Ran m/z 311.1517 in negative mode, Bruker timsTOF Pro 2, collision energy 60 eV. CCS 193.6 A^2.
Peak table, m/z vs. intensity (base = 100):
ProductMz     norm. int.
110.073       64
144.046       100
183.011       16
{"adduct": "[M-H]-", "neutral_mass": "312.1586", "formula": "C17H20N4O2", "fragments": "144.046 C9H6NO-; 110.073 C5H8N3-", "smiles": "O=C(CCC1Cc2ccccc2NC1=O)NCCc1ncc[nH]1"}
